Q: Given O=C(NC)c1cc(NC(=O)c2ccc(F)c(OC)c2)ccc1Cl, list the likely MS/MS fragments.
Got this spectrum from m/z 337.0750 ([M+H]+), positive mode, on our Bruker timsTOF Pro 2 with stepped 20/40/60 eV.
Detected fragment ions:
**high (30-100%)** 153.0358 [C8H6FO2+], 306.0333 [C15H10ClFNO3+], 337.0759 [C16H15ClFN2O3+]
**mid (5-30%)** 77.0397, 95.0299 [C6H4F+], 110.0173, 125.0406 [C7H6FO+]
**low (0-5%)** 97.0457 [C6H6F+], 263.0150
Ion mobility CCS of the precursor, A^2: 180.9
